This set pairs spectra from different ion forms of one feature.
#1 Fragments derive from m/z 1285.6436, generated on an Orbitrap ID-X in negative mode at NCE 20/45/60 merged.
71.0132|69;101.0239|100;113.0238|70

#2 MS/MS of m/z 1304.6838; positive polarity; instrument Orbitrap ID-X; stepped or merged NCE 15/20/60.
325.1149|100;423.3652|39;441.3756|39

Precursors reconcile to 1286.6509 from 1285.6436 as [M-H]-; 1286.6500 from 1304.6838 as [M+NH4]+.
1. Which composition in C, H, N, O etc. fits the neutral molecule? C60H102O29
2. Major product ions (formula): from the [M-H]- precursor, 113.0238 C5H5O3-, 101.0239 C4H5O3-, 71.0132 C3H3O2-
3. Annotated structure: C1(OC2C(OC(CCC(C)C3CCC4(C)C5CC=C6C(CCC(OC7OC(CO)C(OC8OC(CO)C(O)C(O)C8O)C(O)C7O)C6(C)C)C5(C)C(O)CC34C)C(C)(C)O)OC(COC3OC(CO)C(O)C(O)C3O)C(O)C2O)OC(CO)C(O)C(O)C1O
4. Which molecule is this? Isomogroside V
